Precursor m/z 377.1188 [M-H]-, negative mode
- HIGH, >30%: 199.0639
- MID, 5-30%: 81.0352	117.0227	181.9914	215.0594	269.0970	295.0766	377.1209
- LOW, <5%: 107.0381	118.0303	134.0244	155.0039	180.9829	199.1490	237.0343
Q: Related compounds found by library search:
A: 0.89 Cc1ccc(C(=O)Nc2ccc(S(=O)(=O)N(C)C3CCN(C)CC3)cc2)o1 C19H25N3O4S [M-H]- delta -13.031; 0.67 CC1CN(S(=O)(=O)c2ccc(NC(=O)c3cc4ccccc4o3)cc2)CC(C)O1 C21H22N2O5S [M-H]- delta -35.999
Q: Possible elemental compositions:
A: C18H28ClFOS2 (+1.8 ppm), C18H22N2O5S (+3.0 ppm), C12H23N6O4PS (+5.7 ppm), C12H25Cl2FN4O4 (+6.3 ppm), C13H26ClF2N2O4P (-6.9 ppm); 130 CHNOPSFCl formulas within 10 ppm
Q: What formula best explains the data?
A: C18H22N2O5S
Q: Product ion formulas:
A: 295.0766 C13H15N2O4S-; 269.0970 C12H17N2O3S-; 181.9914 C7H4NO3S-; 117.0227 C7H3NO-; 81.0352 C5H5O-
Q: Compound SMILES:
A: Cc1ccc(C(=O)Nc2ccc(S(=O)(=O)N3CC(C)OC(C)C3)cc2)o1
Q: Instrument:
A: Bruker timsTOF Pro 2
Q: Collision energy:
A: 40 eV
Q: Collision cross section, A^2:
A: 199.1
